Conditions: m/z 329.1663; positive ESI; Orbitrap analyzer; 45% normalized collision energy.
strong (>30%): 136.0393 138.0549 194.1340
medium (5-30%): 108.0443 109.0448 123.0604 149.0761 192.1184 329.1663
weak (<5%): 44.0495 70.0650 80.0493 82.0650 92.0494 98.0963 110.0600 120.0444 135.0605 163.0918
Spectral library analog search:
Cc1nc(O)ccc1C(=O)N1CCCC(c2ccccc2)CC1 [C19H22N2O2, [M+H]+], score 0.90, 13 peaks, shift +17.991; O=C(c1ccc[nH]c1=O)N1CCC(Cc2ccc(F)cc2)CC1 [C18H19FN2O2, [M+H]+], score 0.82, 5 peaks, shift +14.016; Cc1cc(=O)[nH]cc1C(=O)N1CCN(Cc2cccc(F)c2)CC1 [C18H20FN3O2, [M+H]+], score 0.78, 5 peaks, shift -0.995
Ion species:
[M+H]+
Candidate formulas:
C19H21FN2O2 (+1.0 ppm), C13H27Cl2FN4 (-2.0 ppm), C9H22F2N8OS (-4.6 ppm); 22 CHNOPSFCl formulas within 5 ppm
Suggest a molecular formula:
C19H21FN2O2
Major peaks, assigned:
194.1340 C12H17FN+; 192.1184 C12H15FN+; 149.0761 C10H10F+; 138.0549 C7H8NO2+; 136.0393 C7H6NO2+; 123.0604 C8H8F+; 109.0448 C7H6F+; 108.0443 C6H6NO+
Double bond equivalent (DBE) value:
10
Write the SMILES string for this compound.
Cc1cc(=O)[nH]cc1C(=O)N1CCCC(c2ccc(F)cc2)CC1
